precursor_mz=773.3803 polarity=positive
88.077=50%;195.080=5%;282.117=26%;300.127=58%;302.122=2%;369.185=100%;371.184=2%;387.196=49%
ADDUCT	[2M+H]+
NEUTRAL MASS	386.1875
FORMULA	C18H30N2O5S
FRAGMENTS	300.127 C14H22NO4S+; 282.117 C14H20NO3S+; 88.077 C4H10NO+
SMILES	O=C(CC12CC3CC(CC(O)(C3)C1)C2)NCCS(=O)(=O)N1CCOCC1
INSTRUMENT	Bruker timsTOF Pro 2
COLLISION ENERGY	40 eV
CCS	272.4
